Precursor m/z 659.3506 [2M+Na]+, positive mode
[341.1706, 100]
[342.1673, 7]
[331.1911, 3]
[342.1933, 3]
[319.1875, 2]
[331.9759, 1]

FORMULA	C15H22N6O2
FRAGMENTS	341.1706 C15H22N6NaO2+
INSTRUMENT	Bruker timsTOF Pro 2
COLLISION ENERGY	stepped 20/40/60 eV
CCS	251.4
